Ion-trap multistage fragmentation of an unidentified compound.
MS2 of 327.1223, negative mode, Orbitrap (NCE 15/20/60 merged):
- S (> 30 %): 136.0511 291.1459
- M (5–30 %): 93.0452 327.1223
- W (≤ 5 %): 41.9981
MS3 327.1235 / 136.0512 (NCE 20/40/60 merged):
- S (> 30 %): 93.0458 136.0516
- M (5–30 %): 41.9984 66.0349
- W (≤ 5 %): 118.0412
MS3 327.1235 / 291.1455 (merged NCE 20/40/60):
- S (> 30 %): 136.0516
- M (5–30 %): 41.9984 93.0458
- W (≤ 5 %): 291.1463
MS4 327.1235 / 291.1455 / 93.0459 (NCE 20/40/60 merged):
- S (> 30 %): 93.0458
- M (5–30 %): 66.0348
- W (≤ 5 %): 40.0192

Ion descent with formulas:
C14H20ClN4O3-, minus C8H14ClNO2 gives C6H6N3O-
C14H20ClN4O3-, minus ClH gives C14H19N4O3-, minus C9H14N2O3 gives C5H5N2-
{"adduct": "[M+Cl]-", "formula": "C14H20N4O3", "smiles": "CC1(C)CC(NC(=O)Nc2ccc(C(N)=O)nc2)CCO1"}
